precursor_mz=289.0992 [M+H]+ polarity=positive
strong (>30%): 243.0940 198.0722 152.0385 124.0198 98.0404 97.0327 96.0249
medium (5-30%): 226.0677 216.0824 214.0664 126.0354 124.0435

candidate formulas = C17H17ClO2 (+0.8 ppm), C7H15ClF2N6O2 (+2.1 ppm), C15H13FN2O3 (+3.1 ppm), C10H22ClO5P (+9.0 ppm); 45 CHNOPSFCl formulas within 10 ppm
formula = C15H13FN2O3
precursor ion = C15H14FN2O3+
fragments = 152.0385 C7H5FN2O+, 124.0198 C6H3FNO+, 97.0327 C5H4FN+
rdbe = 10
groups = carboxylic acid; amide; benzene ring; pyridine; aryl fluoride
smiles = O=C(NC(Cc1ccccc1)C(=O)O)c1cncc(F)c1
instrument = Bruker timsTOF Pro 2
collision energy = 40 eV
